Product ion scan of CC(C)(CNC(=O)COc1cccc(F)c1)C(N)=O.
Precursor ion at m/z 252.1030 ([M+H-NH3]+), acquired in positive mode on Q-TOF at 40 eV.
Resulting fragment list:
(95.0292,100)
(97.0451,38)
(125.0399,37)
(84.0809,8)
(77.0387,7)
(75.0226,5)
(98.0609,4)
(72.0810,3)
(74.0149,3)
Collision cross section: 157.7
